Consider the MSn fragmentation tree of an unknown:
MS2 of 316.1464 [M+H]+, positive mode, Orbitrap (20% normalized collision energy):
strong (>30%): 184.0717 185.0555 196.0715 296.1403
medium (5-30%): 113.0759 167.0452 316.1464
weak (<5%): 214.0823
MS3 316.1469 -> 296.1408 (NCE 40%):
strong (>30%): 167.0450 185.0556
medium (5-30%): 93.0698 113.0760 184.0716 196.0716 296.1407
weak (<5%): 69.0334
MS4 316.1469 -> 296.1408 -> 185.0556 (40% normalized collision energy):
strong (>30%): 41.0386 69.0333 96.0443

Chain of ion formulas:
C14H20F2N3O3+ -(FH)-> C14H19FN3O3+
- Molecular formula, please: C14H19F2N3O3
- Tentative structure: O=C1NC(=O)C2CN(C(=O)NCC3CCCCC3(F)F)CC12
